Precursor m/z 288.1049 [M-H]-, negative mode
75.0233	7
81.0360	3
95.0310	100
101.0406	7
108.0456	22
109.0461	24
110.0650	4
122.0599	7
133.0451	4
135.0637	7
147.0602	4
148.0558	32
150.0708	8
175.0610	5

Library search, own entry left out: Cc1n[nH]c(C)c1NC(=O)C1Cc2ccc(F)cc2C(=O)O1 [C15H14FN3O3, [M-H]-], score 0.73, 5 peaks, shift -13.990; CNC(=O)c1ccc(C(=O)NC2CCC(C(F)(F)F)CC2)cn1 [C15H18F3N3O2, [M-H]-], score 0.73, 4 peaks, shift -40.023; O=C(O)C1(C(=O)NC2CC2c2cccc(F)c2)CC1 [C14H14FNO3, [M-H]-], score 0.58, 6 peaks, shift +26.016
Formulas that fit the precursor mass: C8H18ClF2N5O2 (+1.6 ppm), C16H16FNO3 (+2.6 ppm), C8H20FN3O5S (+4.9 ppm), C11H16F5NO2 (+7.1 ppm), C9H21F2N3OS2 (+9.6 ppm); 30 CHNOPSFCl formulas within 10 ppm
Give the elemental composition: C16H16FNO3
Give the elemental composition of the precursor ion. C16H15FNO3-
Structure, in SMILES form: c1c(F)cccc1C1CC1NC(=O)C12CC(C(=O)O)(C1)C2
MS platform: Bruker timsTOF Pro 2
Energy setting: 40 eV
CCS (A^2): 185.4
